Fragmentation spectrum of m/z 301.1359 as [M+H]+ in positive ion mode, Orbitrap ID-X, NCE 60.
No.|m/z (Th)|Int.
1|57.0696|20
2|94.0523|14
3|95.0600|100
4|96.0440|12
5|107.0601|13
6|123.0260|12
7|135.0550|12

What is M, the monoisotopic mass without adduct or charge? 300.1296
Neutral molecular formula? C17H20N2OS
Fragment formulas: 135.0550 C7H7N2O+; 123.0260 C7H7S+; 107.0601 C6H7N2+; 95.0600 C5H7N2+; 94.0523 C5H6N2+; 57.0696 C4H9+
What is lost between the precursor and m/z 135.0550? C10H14S
Inferred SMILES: CC(C)(C)c1ccc(SCC(=O)Nc2ccccn2)cc1
Library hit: 2-[(4-tert-butylphenyl)sulfanyl]-N-(pyridin-2-yl)acetamide
